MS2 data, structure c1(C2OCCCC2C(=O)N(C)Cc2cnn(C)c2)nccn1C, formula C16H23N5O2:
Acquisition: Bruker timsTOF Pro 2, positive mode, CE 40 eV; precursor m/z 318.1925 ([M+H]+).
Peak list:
{95.0612, 1.00} {193.0979, 0.38} {111.0449, 0.06} {147.0922, 0.06} {175.0881, 0.05} {165.0661, 0.05} {109.0402, 0.03} {165.1030, 0.03}
CCS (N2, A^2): 169.6
